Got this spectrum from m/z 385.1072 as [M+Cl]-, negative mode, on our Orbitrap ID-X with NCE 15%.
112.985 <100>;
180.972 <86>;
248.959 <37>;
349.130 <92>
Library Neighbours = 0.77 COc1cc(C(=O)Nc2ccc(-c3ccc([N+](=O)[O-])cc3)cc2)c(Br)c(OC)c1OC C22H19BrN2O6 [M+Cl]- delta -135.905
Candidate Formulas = C19H18N4O3 (-0.3 ppm), C12H18N10OS (-2.2 ppm), C12H24F2O9 (-3.0 ppm), C14H18F4N4O2 (+3.5 ppm), C8H21ClF2N8O3 (-4.3 ppm); 38 CHNOPSFCl formulas within 5 ppm
Formula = C19H18N4O3
